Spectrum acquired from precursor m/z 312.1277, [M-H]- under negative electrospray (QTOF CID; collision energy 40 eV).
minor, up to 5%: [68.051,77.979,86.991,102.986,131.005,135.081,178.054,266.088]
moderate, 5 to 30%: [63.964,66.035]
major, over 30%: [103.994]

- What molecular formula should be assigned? C15H23NO4S
- What's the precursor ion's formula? C15H22NO4S-
- Moieties: methoxy, sulfonamide, benzene ring
- Compound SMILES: CCOC1CC(NS(=O)(=O)Cc2ccccc2COC)C1
